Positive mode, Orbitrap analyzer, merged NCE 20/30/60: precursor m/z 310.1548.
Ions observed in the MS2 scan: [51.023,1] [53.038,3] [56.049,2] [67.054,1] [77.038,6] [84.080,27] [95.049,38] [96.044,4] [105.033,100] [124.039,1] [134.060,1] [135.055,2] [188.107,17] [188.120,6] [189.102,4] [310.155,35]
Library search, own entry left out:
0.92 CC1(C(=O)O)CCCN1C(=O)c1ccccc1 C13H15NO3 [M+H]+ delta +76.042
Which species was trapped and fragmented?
[M+H]+
Identify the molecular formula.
C18H19N3O2
Q: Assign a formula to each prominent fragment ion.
189.102 C11H13N2O+; 188.107 C12H14NO+; 105.033 C7H5O+; 96.044 C5H6NO+; 95.049 C6H7O+; 84.080 C5H10N+; 77.038 C6H5+
Identify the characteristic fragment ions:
105.033 = benzoyl; 84.080 = tetrahydropyridinium (piperidine type); 77.038 = phenyl
Molecular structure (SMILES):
O=C(NC1CCCN(C(=O)c2ccccc2)C1)c1ccccn1
